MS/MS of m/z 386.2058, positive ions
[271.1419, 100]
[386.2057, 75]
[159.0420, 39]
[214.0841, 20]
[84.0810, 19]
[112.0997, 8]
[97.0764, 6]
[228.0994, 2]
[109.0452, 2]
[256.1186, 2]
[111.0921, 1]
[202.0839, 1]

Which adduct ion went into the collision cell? [M+H]+. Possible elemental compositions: C22H28FN3S (-0.7 ppm), C19H26F3N3O2 (+2.1 ppm), C14H33ClN5O3P (-6.3 ppm), C16H35NO5S2 (+7.4 ppm), C24H26F3N (-8.3 ppm); 62 CHNOPSFCl formulas within 10 ppm. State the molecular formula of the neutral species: C19H26F3N3O2. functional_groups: amide, tertiary amine, benzene ring, piperazine, morpholine, trifluoromethyl. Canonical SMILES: CC(C(=O)N1CCOCC1)N1CCN(Cc2ccc(C(F)(F)F)cc2)CC1. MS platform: Bruker timsTOF Pro 2. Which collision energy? stepped 20/40/60 eV. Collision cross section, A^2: 194.0.
